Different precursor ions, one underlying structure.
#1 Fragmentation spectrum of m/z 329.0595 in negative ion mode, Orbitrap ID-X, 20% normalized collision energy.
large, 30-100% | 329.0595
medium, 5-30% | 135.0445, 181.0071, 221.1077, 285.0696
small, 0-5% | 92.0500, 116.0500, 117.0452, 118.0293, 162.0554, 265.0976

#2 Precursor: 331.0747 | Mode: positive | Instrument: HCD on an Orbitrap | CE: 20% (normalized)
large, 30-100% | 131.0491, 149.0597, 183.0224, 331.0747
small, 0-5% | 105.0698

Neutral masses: 330.0668 from 329.0595 as [M-H]-, 330.0674 from 331.0747 as [M+H]+.
What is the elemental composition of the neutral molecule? C16H14N2O4S. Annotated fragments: from the [M+H]+ precursor, 183.0224 C7H7N2O2S+, 149.0597 C9H9O2+, 131.0491 C9H7O+, 105.0698 C8H9+. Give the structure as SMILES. N#Cc1ccccc1S(=O)(=O)NCCc1cccc(C(=O)O)c1.
